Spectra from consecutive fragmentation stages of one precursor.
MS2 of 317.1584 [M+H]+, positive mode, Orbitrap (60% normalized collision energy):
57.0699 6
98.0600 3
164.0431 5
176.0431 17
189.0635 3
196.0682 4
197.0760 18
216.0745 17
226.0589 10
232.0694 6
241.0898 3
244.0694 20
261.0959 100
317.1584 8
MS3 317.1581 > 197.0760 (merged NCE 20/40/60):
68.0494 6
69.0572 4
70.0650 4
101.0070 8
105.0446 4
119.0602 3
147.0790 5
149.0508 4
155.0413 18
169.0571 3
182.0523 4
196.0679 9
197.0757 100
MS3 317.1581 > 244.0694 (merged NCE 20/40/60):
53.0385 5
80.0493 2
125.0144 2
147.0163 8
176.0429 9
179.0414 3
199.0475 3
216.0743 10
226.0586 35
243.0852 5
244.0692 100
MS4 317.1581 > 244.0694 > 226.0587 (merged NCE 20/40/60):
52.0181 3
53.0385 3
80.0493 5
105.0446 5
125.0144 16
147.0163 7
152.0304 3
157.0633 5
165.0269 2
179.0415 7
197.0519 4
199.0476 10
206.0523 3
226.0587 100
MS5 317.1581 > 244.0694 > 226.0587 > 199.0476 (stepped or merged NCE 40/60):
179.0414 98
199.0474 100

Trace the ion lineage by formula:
C14H20F3N4O+ -(C4H11N)-> C10H9F3N3O+ -(H2O)-> C10H7F3N3+ -(CHN)-> C9H6F3N2+
Neutral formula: C14H19F3N4O. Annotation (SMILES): CC(C)(C)NC(=O)C1CCN(c2cc(C(F)(F)F)ncn2)C1.
